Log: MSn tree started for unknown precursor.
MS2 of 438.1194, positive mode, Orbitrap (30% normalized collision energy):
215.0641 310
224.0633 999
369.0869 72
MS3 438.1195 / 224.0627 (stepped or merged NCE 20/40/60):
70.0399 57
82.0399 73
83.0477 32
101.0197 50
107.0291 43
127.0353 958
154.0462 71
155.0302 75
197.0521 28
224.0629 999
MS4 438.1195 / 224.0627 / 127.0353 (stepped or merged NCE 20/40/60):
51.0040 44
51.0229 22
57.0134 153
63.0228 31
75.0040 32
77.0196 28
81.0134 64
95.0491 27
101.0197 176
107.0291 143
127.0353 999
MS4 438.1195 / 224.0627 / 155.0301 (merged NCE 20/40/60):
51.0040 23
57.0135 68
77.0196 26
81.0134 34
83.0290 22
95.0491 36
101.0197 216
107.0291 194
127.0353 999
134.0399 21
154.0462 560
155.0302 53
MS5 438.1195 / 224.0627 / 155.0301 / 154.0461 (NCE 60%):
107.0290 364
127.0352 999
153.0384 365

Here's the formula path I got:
C22H18F2N5OS+, minus C12H10N2S gives C10H8F2N3O+, minus C3H3N3O gives C7H5F2+
C22H18F2N5OS+, minus C12H10N2S gives C10H8F2N3O+, minus C2H3N3 gives C8H5F2O+
Question: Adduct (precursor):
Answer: [M+H]+
Question: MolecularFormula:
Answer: C22H17F2N5OS
Question: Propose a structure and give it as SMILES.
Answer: CC(c1nc(-c2ccc(C#N)cc2)cs1)C(O)(Cn1cncn1)c1cc(F)ccc1F
Question: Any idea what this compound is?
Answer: Isavuconazole
